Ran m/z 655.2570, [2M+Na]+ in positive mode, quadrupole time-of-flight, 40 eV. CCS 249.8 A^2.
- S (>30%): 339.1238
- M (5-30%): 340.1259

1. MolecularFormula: C16H17FN4O2
2. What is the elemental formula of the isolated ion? C32H34F2N8NaO4+
